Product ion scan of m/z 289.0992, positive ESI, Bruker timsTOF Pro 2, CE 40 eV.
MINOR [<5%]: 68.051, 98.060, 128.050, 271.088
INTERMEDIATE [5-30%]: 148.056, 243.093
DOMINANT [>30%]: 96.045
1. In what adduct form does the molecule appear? [M+H]+
2. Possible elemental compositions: C7H20N4O4S2 (-2.3 ppm), C15H13FN2O3 (+3.1 ppm), C8H21N2O5PS (+3.6 ppm); 45 CHNOPSFCl formulas within 10 ppm
3. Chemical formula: C15H13FN2O3
4. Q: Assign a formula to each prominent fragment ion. 243.093 C14H12FN2O+
5. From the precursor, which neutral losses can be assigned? CH2O2 (formic acid (or H2O + CO)) to 243.093
6. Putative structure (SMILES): Cc1nc(C=Cc2cccc(F)c2)[nH]c(=O)c1CC(=O)O
